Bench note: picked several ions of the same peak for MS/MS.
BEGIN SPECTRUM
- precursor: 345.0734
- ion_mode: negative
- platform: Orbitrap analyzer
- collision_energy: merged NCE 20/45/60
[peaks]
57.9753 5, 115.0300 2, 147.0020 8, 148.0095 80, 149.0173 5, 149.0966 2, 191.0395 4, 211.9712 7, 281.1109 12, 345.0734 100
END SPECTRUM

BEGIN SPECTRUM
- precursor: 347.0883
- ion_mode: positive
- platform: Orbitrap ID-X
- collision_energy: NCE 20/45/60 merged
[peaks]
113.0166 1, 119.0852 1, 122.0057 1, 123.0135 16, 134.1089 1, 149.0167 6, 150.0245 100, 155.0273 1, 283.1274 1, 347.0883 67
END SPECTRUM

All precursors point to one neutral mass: 346.0807 from 345.0734 as [M-H]-; 346.0810 from 347.0883 as [M+H]+.
formula	C17H18N2O2S2
fragments	from the [M+H]+ precursor, 150.0245 C7H6N2S+; 149.0167 C7H5N2S+
smiles	Cc1cc(C)c(C)c(S(=O)(=O)Nc2ccc3ncsc3c2)c1C
